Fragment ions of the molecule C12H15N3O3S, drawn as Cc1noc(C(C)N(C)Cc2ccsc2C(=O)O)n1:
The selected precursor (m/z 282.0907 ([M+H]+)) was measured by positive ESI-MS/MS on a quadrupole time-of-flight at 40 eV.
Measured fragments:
**>30%** 141.0011 [C6H5O2S+]
**5-30%** 85.0112 [C4H5S+],198.0585 [C9H12NO2S+],97.0115 [C5H5S+]
**<5%** 138.9855 [C6H3O2S+],113.0061 [C5H5OS+]
